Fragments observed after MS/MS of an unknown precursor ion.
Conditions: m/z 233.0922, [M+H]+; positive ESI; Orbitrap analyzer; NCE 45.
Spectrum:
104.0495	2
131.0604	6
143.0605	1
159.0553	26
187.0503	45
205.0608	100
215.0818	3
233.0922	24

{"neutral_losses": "C2H4 (ethylene) to 205.0608; C3H6O2 (C3H6O2 (methyl acetate or propionic acid)) to 159.0553", "formula": "C12H12N2O3", "name": "nalidixic acid", "smiles": "CCn1cc(C(=O)O)c(=O)c2ccc(C)nc21", "reported_from": "Phaseolus vulgaris"}
